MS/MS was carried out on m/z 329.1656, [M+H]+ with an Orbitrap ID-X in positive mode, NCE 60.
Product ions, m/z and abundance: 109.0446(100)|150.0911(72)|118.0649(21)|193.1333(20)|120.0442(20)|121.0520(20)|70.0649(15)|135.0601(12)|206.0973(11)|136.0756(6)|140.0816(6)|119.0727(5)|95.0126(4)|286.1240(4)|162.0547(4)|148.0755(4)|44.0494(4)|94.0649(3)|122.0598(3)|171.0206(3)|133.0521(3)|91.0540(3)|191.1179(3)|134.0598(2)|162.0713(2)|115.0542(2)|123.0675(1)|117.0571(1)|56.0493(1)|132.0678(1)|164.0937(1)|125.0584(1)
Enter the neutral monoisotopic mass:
328.1587
What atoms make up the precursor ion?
C19H22FN2O2+
Interpreted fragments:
206.0973 C12H13FNO+, 193.1333 C11H17N2O+, 150.0911 C9H12NO+, 121.0520 C7H7NO+, 120.0442 C7H6NO+, 118.0649 C8H8N+, 109.0446 C7H6F+, 70.0649 C4H8N+
m/z 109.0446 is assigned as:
C7H6F+
What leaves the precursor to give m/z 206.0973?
C7H9NO
Which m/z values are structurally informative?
109.0446 = fluorobenzyl
Based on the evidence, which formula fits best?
C19H21FN2O2
Index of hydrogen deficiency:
10
What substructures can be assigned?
amide, methoxy, aniline nitrogen, benzene ring, piperazine, aryl fluoride
What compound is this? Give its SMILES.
COc1ccccc1N1CCN(C(=O)Cc2cccc(F)c2)CC1
